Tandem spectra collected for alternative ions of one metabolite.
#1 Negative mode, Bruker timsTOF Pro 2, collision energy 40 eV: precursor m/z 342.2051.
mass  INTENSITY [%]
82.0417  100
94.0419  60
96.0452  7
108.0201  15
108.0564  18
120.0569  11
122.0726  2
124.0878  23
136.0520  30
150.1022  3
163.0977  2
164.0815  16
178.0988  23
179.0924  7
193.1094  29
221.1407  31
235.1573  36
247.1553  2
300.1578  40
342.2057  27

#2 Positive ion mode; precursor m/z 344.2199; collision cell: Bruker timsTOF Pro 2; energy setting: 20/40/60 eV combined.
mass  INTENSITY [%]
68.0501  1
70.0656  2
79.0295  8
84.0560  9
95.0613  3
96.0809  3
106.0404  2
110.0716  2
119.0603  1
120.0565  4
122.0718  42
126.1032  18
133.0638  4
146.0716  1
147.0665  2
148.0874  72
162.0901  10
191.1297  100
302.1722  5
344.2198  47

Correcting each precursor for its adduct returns 343.2124 from 342.2051 as [M-H]-; 343.2126 from 344.2199 as [M+H]+.
Which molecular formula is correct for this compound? C17H25N7O. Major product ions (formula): from the [M-H]- precursor, 300.1578 C14H18N7O-; 235.1573 C12H19N4O-; 221.1407 C11H17N4O-; 94.0419 C4H4N3-; 82.0417 C3H4N3-. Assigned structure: CC(C(=O)Nc1ccnn1C(C)C)N1CCN(c2cnccn2)CC1.
